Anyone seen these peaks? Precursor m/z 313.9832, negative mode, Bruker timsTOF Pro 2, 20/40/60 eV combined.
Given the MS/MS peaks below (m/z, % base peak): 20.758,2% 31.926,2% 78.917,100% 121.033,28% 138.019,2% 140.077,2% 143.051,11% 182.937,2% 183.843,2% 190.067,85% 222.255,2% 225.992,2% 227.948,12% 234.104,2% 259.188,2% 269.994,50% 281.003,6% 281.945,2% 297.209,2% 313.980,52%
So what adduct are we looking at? [M-H]-. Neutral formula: C12H11BrFNO3. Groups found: carboxylic acid; amide; benzene ring; aryl fluoride; aryl bromide. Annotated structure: O=C(O)C1CC1C(=O)NCc1ccc(Br)c(F)c1.
